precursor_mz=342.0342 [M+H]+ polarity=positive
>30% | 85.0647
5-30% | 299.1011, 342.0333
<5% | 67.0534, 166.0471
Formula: C14H16BrNO4
Precursor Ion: C14H17BrNO4+
Smiles: Cc1c(NC(=O)C2CCCCO2)cc(Br)cc1C(=O)O
Instrument: Bruker timsTOF Pro 2
Collision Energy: 20 eV
Ccs: 172.9
